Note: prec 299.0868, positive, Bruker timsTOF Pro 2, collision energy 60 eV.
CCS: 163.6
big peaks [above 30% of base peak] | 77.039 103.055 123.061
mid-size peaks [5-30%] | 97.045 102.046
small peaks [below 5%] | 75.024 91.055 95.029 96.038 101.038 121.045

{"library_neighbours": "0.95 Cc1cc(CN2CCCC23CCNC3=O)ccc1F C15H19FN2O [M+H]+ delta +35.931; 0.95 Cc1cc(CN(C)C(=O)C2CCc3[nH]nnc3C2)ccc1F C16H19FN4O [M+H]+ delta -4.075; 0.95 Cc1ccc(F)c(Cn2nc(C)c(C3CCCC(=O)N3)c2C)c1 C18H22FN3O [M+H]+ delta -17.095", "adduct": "[M+H]+", "formula": "C13H15FN2O3S", "name": "N-[(4-fluoro-3-methylphenyl)methyl]-1-(4-methyl-1,2-oxazol-3-yl)methanesulfonamide", "smiles": "Cc1cc(CNS(=O)(=O)Cc2nocc2C)ccc1F"}
